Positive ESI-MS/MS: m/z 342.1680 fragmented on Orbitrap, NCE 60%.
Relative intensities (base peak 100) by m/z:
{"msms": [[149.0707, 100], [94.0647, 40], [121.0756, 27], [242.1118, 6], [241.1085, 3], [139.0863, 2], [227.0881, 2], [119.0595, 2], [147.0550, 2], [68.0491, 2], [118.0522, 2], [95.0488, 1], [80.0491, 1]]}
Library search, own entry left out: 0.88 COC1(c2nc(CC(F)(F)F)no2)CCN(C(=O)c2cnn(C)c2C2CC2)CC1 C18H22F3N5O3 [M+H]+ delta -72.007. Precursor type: [M]+. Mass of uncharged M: 342.1692. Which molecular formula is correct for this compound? C18H22N4O3. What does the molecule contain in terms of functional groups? ester; amide; aniline nitrogen; benzene ring; pyridine. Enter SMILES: CCOC(=O)CCN(C(=O)c1ccc(NC)c(N)c1)c1ccccn1.
